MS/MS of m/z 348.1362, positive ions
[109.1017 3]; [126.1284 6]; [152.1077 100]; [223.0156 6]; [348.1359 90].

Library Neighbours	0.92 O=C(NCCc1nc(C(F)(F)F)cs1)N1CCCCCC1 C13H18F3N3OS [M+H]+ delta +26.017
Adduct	[M+H]+
Formula	C15H20F3N3OS
Fragments	223.0156 C7H6F3N2OS+; 152.1077 C9H14NO+; 126.1284 C8H16N+
Smiles	O=C(NCCc1nc(C(F)(F)F)cs1)N1CCC2CCCCC21
Instrument	Bruker timsTOF Pro 2
Collision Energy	20 eV
Ccs	176.7
